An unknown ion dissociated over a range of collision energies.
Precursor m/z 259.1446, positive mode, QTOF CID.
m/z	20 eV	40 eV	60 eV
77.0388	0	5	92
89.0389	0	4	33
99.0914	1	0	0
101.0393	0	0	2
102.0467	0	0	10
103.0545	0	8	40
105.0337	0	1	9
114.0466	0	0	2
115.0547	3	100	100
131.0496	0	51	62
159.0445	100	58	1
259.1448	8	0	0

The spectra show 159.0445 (C10H7O2+) as the strongest signal at low energy, with 115.0547 (C9H7+) taking its place at high energy.
Q: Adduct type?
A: [M+H]+
Q: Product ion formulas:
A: 159.0445 C10H7O2+, 131.0496 C9H7O+, 115.0547 C9H7+, 103.0545 C8H7+, 89.0389 C7H5+, 77.0388 C6H5+
Q: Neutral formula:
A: C15H18N2O2
Q: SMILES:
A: CN1CCN(C(=O)C2=Cc3ccccc3OC2)CC1
